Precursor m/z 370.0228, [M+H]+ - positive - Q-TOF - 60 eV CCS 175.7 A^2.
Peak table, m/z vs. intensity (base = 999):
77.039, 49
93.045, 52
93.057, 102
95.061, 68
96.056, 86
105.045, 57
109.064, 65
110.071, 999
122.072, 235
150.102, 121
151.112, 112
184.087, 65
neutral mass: 369.0147
precursor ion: C14H17BrN3O2S+
fragments: 150.102 C8H12N3+, 122.072 C6H8N3+, 110.071 C5H8N3+, 105.045 C6H5N2+, 96.056 C4H6N3+, 95.061 C5H7N2+, 93.057 C6H7N+, 93.045 C5H5N2+
diagnostic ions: 77.039 = phenyl
formula: C14H16BrN3O2S
rdbe: 8
groups: aniline nitrogen, sulfonamide, benzene ring, pyrazole, aryl bromide
name: 2-bromo-N-(5-cyclopentyl-1H-pyrazol-3-yl)benzene-1-sulfonamide
smiles: O=S(=O)(Nc1cc(C2CCCC2)[nH]n1)c1ccccc1Br
